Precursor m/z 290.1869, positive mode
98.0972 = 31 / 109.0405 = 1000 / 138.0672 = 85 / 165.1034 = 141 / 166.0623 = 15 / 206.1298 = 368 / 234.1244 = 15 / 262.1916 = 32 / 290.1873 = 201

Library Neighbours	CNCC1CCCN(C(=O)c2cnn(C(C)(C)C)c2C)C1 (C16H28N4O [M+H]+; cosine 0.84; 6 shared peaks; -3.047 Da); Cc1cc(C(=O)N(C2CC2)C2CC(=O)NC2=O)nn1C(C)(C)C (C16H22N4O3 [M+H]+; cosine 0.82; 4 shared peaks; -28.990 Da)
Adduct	[M+H-NH3]+
Candidate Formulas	C13H27FN4O3 (-1.8 ppm), C16H26N4O2 (+1.9 ppm), C11H27ClN8 (+4.7 ppm), C14H25F3N4 (+9.9 ppm); 12 CHNOPSFCl formulas within 10 ppm
Formula	C16H26N4O2
Fragments	206.1298 C11H16N3O+; 165.1034 C9H13N2O+; 109.0405 C5H5N2O+
Smiles	Cc1cc(C(=O)N(CC(N)=O)C2CCCC2)nn1C(C)(C)C
Instrument	Bruker timsTOF Pro 2
Collision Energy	20/40/60 eV combined
Ccs	168.8
